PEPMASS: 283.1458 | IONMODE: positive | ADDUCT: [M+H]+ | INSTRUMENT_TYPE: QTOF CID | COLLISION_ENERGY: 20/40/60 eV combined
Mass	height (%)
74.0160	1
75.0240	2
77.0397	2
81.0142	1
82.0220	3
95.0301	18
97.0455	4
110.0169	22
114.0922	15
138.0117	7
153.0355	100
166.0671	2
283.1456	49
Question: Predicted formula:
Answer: C14H19FN2O3
Question: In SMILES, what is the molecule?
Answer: N1(C)CCOC(CNC(=O)c2cc(F)ccc2OC)C1
